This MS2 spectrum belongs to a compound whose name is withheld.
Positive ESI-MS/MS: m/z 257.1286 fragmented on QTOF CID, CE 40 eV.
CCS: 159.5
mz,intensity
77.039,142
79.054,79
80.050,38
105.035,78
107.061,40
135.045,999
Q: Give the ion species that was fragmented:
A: [M+H]+
Q: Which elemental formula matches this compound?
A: C15H16N2O2
Q: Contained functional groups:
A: secondary amine, benzene ring, pyridine
Q: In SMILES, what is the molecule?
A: CC(NCc1ccc2c(c1)OCO2)c1ccncc1
